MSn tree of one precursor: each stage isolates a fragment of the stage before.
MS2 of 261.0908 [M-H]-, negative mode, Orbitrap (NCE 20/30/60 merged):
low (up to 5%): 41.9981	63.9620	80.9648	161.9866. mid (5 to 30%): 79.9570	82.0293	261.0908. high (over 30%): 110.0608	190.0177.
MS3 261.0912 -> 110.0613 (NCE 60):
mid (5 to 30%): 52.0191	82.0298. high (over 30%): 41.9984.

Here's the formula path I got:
C10H17N2O4S- -(C4H9NO3S)-> C6H8NO-
Q: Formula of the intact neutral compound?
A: C10H18N2O4S
Q: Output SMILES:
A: O=C(O)C1CCC(NS(=O)(=O)N2CCCC2)C1
